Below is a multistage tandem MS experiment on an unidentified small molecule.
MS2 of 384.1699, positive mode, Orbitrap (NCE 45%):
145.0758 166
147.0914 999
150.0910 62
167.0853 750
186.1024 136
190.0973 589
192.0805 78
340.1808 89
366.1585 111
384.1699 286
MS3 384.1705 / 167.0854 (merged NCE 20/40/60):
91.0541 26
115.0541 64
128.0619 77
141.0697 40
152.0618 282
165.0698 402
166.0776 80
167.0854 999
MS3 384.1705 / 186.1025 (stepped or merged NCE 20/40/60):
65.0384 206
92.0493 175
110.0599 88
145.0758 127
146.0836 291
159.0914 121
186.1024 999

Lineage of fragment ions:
C24H22N3O2+, minus C11H11N3O2 gives C13H11+
C24H22N3O2+, minus C13H10O2 gives C11H12N3+
Q: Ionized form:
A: [M+H]+
Q: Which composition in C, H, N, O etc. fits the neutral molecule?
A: C24H21N3O2
Q: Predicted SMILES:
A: c1cccc(-c2ccc(CC(=O)Nc3c(C)nc4cccc(C)n4c3=O)cc2)c1
